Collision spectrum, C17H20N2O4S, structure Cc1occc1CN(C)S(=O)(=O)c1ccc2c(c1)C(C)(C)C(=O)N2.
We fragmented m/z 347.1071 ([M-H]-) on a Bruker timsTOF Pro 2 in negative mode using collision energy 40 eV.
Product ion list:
strong (>30%): 159.0691
medium (5-30%): 175.0644 188.0957 347.1094
weak (<5%): 187.0884 144.0451 160.0414 223.0318
